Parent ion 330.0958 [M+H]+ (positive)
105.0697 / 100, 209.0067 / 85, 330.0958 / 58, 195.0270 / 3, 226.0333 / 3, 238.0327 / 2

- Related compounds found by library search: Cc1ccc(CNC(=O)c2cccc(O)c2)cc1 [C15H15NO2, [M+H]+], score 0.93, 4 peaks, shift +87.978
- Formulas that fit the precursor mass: C18H16FNO2S (-0.2 ppm), C12H24ClNO3S2 (-0.3 ppm), C9H18F2N5O2PS (-0.5 ppm), C11H16N5O5P (-1.2 ppm), C10H20FN3O4S2 (+1.8 ppm); 33 CHNOPSFCl formulas within 5 ppm
- Anyone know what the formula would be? C18H16FNO2S
- From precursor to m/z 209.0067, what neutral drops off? C8H11N
- Elucidated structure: COc1c(C(=O)NCc2ccccc2C)sc2cccc(F)c12
- Which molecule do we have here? 4-fluoro-3-methoxy-N-[(2-methylphenyl)methyl]-1-benzothiophene-2-carboxamide
- Which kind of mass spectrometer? Orbitrap ID-X
- Collision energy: NCE 20%
